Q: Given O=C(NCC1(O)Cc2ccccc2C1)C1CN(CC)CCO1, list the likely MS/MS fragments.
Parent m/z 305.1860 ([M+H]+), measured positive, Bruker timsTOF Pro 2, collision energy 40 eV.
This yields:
#1 84.081 | 15 [C5H10N+]
#2 86.097 | 4 [C5H12N+]
#3 114.092 | 64 [C6H12NO+]
#4 127.055 | 4 [C10H7+]
#5 128.062 | 13 [C10H8+]
#6 129.070 | 100 [C10H9+]
